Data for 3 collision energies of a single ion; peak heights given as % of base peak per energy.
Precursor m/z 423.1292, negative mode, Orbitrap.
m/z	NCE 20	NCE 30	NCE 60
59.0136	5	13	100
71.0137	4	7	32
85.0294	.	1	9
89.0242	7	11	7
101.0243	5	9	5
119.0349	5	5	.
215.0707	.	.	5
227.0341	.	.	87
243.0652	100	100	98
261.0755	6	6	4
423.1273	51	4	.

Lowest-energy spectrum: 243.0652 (C14H11O4-) on top. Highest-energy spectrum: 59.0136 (C2H3O2-) on top.
Q: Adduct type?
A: [M-H]-
Q: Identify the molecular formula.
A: C20H24O10
Q: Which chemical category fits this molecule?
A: Furanocoumarins
Q: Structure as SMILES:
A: CC(C)(OC1OC(CO)C(O)C(O)C1O)C1Cc2cc3ccc(=O)oc3c(O)c2O1
Q: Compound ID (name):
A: Isorutarin
Q: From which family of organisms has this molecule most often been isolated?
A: Rutaceae
